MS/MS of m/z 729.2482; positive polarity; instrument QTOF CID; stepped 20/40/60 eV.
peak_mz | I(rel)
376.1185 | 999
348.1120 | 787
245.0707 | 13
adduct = [2M+Na]+
formula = C18H16FN5O2
precursor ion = C36H32F2N10NaO4+
smiles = CC(C(=O)N1CCOc2cc(F)ccc21)n1nnc(-c2ccccc2)n1
